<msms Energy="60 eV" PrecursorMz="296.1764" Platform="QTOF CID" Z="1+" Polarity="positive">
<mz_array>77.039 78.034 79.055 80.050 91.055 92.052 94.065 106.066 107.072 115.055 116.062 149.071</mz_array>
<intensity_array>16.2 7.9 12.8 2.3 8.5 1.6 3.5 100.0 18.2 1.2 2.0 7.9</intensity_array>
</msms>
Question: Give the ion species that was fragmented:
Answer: [M+H]+
Question: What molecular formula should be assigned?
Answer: C18H21N3O
Question: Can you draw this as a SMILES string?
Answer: Cc1ccncc1CNC(=O)NCC1CC1c1ccccc1
